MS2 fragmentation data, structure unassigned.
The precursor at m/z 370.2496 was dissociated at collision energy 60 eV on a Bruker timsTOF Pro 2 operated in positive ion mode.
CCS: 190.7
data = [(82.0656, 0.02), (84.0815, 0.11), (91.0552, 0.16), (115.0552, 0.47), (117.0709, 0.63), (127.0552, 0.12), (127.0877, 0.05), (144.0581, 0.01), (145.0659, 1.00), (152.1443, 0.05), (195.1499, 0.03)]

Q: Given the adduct [M+H]+, what is the neutral mass? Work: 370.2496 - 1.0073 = 369.2423 Da.
With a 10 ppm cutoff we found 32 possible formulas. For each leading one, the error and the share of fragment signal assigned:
C22H31N3O2 +1.9 ppm, 99%
C17H32ClN7 +4.2 ppm, 76%
C15H28FN9O +6.1 ppm, 96%
C27H31N -9.0 ppm, 59%
C18H27N9 +9.2 ppm, 60%
Looks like C22H31N3O2 is the answer: fragments fit, +1.9 ppm, RDBE 9.
My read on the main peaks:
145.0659 C10H9O+, loss of C12H23N3O
127.0552 C10H7+, loss of C12H25N3O2
117.0709 C9H9+, loss of C13H23N3O2
115.0552 C9H7+, loss of C13H25N3O2
91.0552 C7H7+, loss of C15H25N3O2
Spectrum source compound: CC(c1cc2ccccc2o1)N(C)C(=O)NC1CCN(C2CCCC2)CC1, C22H31N3O2.
